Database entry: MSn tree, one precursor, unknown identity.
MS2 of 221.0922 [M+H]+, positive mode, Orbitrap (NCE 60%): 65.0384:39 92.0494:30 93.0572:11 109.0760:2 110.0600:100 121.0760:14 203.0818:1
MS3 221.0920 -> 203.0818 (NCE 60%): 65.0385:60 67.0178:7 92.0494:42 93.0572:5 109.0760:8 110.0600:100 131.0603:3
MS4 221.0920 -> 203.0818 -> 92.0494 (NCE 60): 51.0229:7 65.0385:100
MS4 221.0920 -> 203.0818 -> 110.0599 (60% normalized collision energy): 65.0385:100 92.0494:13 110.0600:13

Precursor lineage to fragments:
C11H13N2O3+ -(H2O)-> C11H11N2O2+ -(C5H5NO2)-> C6H6N+
C11H13N2O3+ -(H2O)-> C11H11N2O2+ -(C5H3NO)-> C6H8NO+
{"formula": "C11H12N2O3", "smiles": "O=C(O)C1CC(=O)N(Cc2ccccn2)C1"}
